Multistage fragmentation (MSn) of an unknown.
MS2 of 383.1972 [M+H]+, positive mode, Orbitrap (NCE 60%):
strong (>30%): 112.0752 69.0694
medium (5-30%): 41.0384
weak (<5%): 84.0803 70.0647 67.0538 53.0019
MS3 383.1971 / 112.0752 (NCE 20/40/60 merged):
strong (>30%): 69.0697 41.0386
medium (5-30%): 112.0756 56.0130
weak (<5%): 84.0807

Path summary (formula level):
C22H27N2O4+, minus C16H17NO3 gives C6H10NO+
Question: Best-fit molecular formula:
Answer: C22H26N2O4
Question: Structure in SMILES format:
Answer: O=C(Oc1cccc2c(OC(=O)N3CCCCC3)cccc12)N1CCCCC1
